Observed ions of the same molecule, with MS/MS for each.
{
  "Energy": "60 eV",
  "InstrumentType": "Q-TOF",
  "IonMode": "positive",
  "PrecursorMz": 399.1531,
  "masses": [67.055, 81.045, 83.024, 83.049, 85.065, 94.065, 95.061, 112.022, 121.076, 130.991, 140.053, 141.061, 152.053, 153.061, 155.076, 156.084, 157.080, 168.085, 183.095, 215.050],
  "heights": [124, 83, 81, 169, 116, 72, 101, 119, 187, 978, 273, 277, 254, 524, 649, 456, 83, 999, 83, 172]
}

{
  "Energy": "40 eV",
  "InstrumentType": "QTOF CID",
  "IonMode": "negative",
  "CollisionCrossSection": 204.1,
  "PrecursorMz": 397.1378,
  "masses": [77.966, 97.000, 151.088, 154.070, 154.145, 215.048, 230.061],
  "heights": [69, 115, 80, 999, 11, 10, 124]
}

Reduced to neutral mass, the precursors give 398.1458 from 399.1531 as [M+H]+, 398.1451 from 397.1378 as [M-H]-.
Q: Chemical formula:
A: C17H26N4O3S2
Q: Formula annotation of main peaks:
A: from the [M+H]+ precursor, 168.085 C9H14NS+; 156.084 C8H14NS+; 153.061 C8H11NS+; 141.061 C7H11NS+; 130.991 C3H3N2O2S+
Q: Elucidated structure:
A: CC(C)(C)c1csc(CCNS(=O)(=O)c2cnn(C3CCOCC3)c2)n1
